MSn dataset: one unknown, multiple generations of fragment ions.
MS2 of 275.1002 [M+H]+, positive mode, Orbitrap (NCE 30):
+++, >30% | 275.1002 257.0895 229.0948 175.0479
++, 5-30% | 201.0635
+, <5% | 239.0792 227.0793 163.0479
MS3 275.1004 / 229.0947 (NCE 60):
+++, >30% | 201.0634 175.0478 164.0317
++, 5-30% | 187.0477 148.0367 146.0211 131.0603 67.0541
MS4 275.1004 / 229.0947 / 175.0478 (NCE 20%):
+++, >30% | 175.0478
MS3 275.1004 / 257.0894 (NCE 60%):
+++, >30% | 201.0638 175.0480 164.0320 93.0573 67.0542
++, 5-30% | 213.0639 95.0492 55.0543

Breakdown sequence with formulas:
C12H14F3N2O2+, minus CH2O2 gives C11H12F3N2+, minus C4H6 gives C7H6F3N2+
C12H14F3N2O2+, minus H2O gives C12H12F3N2O+
{"formula": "C12H13F3N2O2", "smiles": "O=C(O)C1CCN(c2ccc(C(F)(F)F)cn2)CC1"}
